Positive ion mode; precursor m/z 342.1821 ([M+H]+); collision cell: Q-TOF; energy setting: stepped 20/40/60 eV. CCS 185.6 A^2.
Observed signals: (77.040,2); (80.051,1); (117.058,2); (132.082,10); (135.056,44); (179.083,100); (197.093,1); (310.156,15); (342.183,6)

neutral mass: 341.1739
formula: C19H23N3O3
diagnostic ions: 77.040 = phenyl
groups: amide, methoxy, benzene ring, pyrazole
smiles: [nH]1nc(C(=O)N2CC(OC)(c3ccccc3)C2)c2c1C(C)OC(C)C2
